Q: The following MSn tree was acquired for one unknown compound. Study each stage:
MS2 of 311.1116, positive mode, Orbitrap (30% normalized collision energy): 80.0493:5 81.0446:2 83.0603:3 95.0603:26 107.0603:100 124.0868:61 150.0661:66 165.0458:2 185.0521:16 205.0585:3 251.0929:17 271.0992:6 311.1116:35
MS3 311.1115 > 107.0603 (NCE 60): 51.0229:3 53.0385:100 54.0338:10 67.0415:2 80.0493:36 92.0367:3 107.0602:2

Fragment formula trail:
C14H14F3N4O+ -(C8H7F3N2O)-> C6H7N2+
Q: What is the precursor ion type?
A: [M+H]+
Q: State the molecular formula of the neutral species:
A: C14H13F3N4O
Q: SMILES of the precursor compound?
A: O=C(Nc1ccccc1C(F)(F)F)N1CCc2nc[nH]c2C1
Q: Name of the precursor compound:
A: N-[2-(TRIFLUOROMETHYL)PHENYL]-1H,4H,5H,6H,7H-IMIDAZO[4,5-C]PYRIDINE-5-CARBOXAMIDE
